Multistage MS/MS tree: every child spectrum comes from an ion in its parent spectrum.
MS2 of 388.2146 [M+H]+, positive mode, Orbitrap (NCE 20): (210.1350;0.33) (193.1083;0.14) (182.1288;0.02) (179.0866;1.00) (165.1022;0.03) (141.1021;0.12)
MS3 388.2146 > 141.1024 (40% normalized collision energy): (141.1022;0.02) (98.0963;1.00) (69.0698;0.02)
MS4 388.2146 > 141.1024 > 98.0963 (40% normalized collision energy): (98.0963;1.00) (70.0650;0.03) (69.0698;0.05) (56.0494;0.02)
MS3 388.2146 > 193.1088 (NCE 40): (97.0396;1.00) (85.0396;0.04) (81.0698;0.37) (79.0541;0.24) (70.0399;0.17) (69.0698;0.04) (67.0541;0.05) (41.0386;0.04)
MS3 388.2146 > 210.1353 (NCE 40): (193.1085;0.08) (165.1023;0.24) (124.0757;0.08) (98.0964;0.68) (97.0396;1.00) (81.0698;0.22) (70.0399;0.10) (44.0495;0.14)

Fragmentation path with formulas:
C20H27FN5O2+ -(C13H14FN3O)-> C7H13N2O+ -(CHNO)-> C6H12N+
C20H27FN5O2+ -(C11H14FNO)-> C9H13N4O+
C20H27FN5O2+ -(C11H11FO)-> C9H16N5O+
1. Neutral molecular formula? C20H26FN5O2
2. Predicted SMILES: CC1(C)CC(NC(=O)N2CCC(Cn3ccnn3)CC2)c2ccc(F)cc2O1
